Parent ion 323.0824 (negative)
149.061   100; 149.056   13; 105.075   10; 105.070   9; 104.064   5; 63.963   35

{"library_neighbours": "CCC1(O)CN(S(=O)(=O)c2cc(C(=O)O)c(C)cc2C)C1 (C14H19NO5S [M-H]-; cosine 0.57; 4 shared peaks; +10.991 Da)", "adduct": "[M-H]-", "neutral_mass": "324.0892", "formula": "C13H16N4O4S", "smiles": "Cc1cc(C)c(S(=O)(=O)Nc2nnn(C)c2C)cc1C(=O)O", "name": "5-[(1,5-dimethyl-1H-1,2,3-triazol-4-yl)sulfamoyl]-2,4-dimethylbenzoic acid", "instrument": "Bruker timsTOF Pro 2", "collision_energy": "60 eV", "ccs": "164.7"}
